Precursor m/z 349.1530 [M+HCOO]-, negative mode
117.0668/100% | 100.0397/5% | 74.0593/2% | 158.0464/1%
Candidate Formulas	C15H20N4O3 (+4.1 ppm), C13H22F2N4S (+4.8 ppm), C10H18F2N8O (-7.8 ppm), C15H23ClF2N2 (+9.9 ppm); 22 CHNOPSFCl formulas within 10 ppm
Formula	C15H20N4O3
Rdbe	8
Smiles	CC(O)CNC(=O)NCC(C)c1nc(-c2ccccc2)no1
Instrument	Bruker timsTOF Pro 2
Collision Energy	stepped 20/40/60 eV
Ccs	191.2
